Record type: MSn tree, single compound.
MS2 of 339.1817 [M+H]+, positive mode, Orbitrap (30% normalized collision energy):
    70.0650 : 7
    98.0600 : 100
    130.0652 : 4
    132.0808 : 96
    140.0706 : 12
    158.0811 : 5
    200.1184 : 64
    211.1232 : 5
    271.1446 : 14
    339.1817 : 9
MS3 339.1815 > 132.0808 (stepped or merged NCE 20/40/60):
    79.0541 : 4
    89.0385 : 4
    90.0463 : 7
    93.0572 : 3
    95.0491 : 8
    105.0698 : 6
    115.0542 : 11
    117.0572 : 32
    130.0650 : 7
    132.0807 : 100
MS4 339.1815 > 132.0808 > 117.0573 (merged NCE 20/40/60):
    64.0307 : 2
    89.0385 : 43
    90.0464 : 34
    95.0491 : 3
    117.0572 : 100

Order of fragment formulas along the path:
C19H23N4O2+ -(C10H13N3O2)-> C9H10N+ -(CH3)-> C8H7N+
1. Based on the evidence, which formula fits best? C19H22N4O2
2. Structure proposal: CC(=O)N1CCC(C(=O)N2CC(n3cccn3)Cc3ccccc32)C1
